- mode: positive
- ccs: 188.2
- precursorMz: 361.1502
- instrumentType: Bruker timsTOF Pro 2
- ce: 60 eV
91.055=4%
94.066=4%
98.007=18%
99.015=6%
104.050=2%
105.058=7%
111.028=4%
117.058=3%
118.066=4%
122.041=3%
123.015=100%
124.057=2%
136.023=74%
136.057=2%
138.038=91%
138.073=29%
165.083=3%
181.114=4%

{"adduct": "[M+H]+", "formula": "C18H21FN4OS", "name": "N-[cyclopropyl(1,3-thiazol-2-yl)methyl]-4-(2-fluorophenyl)piperazine-1-carboxamide", "smiles": "C1CN(c2ccccc2F)CCN1C(=O)NC(c1nccs1)C1CC1"}
